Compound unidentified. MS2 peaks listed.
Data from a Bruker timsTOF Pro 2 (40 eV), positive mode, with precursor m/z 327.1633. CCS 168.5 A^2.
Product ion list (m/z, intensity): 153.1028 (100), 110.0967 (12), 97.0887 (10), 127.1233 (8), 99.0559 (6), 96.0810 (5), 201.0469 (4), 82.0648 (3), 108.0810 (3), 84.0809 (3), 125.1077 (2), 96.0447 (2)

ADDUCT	[M+H]+
PRECURSOR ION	C15H21F2N4O2+
FORMULA	C15H20F2N4O2
RDBE	7
GROUPS	tertiary amine, urea, pyridine, pyrrolidine
SMILES	CN1CCC2CN(C(=O)Nc3cccnc3OCC(F)F)CC21
